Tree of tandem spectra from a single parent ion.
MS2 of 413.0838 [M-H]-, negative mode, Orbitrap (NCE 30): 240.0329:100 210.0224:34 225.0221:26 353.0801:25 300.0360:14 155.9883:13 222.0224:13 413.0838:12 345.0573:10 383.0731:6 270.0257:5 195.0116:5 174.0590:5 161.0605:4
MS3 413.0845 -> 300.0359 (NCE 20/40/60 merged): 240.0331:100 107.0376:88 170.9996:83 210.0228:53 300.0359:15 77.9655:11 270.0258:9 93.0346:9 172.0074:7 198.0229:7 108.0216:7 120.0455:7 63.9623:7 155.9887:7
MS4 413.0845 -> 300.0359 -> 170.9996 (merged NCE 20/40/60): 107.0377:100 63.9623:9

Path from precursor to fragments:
C17H21N2O6S2- -(C5H7NO2)-> C12H14NO4S2- -(C6H9OS)-> C6H5NO3S-
{"formula": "C17H22N2O6S2", "class": "Benzene and substituted derivatives", "smiles": "CC1(C)SCCN(S(=O)(=O)c2ccc(OCC#CCO)cc2)C1C(=O)NO", "name": "Apratastat"}
